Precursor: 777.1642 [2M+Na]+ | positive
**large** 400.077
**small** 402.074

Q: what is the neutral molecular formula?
C17H19N3O3S2
Which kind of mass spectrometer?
Bruker timsTOF Pro 2
Which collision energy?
stepped 20/40/60 eV
CCS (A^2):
263.7
